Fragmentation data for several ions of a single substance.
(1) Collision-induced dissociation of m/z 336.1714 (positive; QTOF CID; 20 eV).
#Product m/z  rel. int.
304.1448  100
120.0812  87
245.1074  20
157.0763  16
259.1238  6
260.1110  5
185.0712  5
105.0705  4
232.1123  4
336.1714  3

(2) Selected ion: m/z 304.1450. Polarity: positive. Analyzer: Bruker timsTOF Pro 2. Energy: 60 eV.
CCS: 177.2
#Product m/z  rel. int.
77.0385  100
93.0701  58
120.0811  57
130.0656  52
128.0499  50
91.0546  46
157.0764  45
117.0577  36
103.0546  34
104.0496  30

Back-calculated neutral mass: 335.1641 from 336.1714 as [M+H]+; 335.1639 from 304.1450 as [M+H-CH3OH]+.
- What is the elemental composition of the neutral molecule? C20H21N3O2
- Formula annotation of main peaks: from the [M+H-CH3OH]+ precursor, 130.0656 C9H8N+; 128.0499 C9H6N+; 120.0811 C8H10N+; 93.0701 C7H9+; 77.0385 C6H5+
- Candidate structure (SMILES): COCc1ccccc1CNC(=O)Cc1cnn(-c2ccccc2)c1
- Identified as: N-{[2-(methoxymethyl)phenyl]methyl}-2-(1-phenyl-1H-pyrazol-4-yl)acetamide
